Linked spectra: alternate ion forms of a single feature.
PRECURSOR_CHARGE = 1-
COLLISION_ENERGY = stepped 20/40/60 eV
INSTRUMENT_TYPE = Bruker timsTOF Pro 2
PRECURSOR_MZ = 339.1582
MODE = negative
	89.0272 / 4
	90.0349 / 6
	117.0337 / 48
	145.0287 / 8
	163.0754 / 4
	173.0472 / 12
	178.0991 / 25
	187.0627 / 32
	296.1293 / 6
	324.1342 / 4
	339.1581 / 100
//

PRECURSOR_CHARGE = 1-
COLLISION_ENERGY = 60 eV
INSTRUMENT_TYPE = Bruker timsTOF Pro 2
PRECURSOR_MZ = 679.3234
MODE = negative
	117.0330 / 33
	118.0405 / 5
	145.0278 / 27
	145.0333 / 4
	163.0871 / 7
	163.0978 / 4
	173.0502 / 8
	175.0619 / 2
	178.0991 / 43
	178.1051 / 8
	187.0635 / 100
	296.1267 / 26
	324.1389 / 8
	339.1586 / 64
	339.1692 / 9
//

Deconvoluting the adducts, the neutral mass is 340.1655 from 339.1582 as [M-H]-; 340.1653 from 679.3234 as [2M-H]-.
Which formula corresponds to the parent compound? C17H20N6O2. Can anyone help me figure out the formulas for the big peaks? from the [M-H]- precursor, 187.0627 C9H7N4O-, 178.0991 C9H12N3O-, 173.0472 C8H5N4O-, 90.0349 C6H4N-, 89.0272 C6H3N-. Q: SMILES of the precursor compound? COc1c(C2CCCN2C(=O)c2ccc3[nH]nnc3c2)c(C)nn1C.
